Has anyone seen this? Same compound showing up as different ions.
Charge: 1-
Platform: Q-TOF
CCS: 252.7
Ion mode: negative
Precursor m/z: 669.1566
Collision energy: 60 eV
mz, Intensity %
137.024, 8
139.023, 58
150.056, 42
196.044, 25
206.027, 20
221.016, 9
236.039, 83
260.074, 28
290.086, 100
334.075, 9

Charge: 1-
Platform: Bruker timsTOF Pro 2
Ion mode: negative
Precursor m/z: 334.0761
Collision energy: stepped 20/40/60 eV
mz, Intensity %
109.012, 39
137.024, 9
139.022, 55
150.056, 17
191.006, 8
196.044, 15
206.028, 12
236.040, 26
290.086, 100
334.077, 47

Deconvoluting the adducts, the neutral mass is 335.0819 from 669.1566 as [2M-H]-; 335.0834 from 334.0761 as [M-H]-.
FORMULA: C16H17NO5S
FRAGMENTS: from the [M-H]- precursor, 290.086 C15H16NO3S-, 236.040 C11H10NO3S-, 150.056 C8H8NO2-, 139.022 C7H7OS-, 109.012 C6H5S-
SMILES: Cc1oc(CN(C)C(=O)c2cc3c(s2)CCOC3)cc1C(=O)O
